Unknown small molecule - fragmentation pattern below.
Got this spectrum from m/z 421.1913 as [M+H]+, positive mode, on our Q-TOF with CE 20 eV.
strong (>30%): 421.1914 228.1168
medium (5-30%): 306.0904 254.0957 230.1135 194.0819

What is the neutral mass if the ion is [M+H]+? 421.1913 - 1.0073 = 420.1840 Da.
Formula: C20H28N4O4S, +2.1 ppm, RDBE 9 (one of 145 candidates at 10 ppm).
Formulas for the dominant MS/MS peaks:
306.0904 C14H16N3O3S+, loss of C6H13NO
254.0957 C11H16N3O2S+, loss of C9H13NO2
228.1168 C10H18N3OS+, loss of C10H11NO3
194.0819 C10H12NO3+, loss of C10H17N3OS
Each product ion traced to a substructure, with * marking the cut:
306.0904 *Cc1csc(NC(=O)c2[nH]c(CC)c(C(=O)OC)c2C)n1
254.0957 *C(=O)Nc1nc(CN2CC(C)OC(C)C2)cs1
228.1168 *Nc1nc(CN2CC(C)OC(C)C2)cs1
194.0819 *C(=O)c1[nH]c(CC)c(C(=O)OC)c1C
Correct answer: CCc1[nH]c(C(=O)Nc2nc(CN3CC(C)OC(C)C3)cs2)c(C)c1C(=O)OC with formula C20H28N4O4S
